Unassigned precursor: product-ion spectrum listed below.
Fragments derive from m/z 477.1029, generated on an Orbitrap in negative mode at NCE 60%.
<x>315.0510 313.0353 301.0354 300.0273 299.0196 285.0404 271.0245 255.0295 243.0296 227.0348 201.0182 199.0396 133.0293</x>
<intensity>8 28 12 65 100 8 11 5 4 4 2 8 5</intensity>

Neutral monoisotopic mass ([M-H]-): 477.1029 + 1.0073 = 478.1102 Da
Within 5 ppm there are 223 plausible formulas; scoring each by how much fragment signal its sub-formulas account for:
C21H17F3N4O6 +0.3 ppm, 100%
C23H23FO8S +0.9 ppm, 100%
C22H22O12 -2.0 ppm, 99%
Rather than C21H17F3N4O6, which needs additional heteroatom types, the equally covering C22H22O12 is selected (-2.0 ppm, RDBE 12).
Annotated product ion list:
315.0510 C16H11O7-, loss of an anhydrohexose (C6H10O5)
313.0353 C16H9O7-, loss of C6H12O5
301.0354 C15H9O7-, loss of C7H12O5
300.0273 C15H8O7-, loss of C7H13O5
299.0196 C15H7O7-, loss of C7H14O5
285.0404 C15H9O6-, loss of C7H12O6
271.0245 C14H7O6-, loss of C8H14O6
Substructure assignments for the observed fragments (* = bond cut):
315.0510 *Oc1cc2oc(-c3ccc(O)c(O)c3)cc(=O)c2c(O)c1OC
313.0353 *Oc1cc2oc(-c3ccc(O)c(O)c3)cc(=O)c2c(O)c1OC
301.0354 *Oc1cc2oc(-c3ccc(O)c(O)c3)cc(=O)c2c(O)c1O*
300.0273 *Oc1cc2oc(-c3ccc(O)c(O)c3)cc(=O)c2c(O)c1O*
Biosynthetic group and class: Shikimates and Phenylpropanoids / Flavonoids / Flavones
Top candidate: Nepitrin, C22H22O12, SMILES c1cc(-c2cc(=O)c3c(O)c(OC)c(OC4OC(CO)C(O)C(O)C4O)cc3o2)cc(O)c1O
